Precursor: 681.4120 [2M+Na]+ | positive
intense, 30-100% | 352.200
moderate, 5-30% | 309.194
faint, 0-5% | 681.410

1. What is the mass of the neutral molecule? 329.2103
2. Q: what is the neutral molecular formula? C19H27N3O2
3. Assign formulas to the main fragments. 352.200 C19H27N3NaO2+; 309.194 C18H26N2NaO+
4. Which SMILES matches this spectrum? Cc1cc(C)cc(C2CCN(C(=O)C3CCCN3C(N)=O)CC2)c1
5. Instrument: Bruker timsTOF Pro 2
6. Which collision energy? stepped 20/40/60 eV
7. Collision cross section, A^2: 262.9
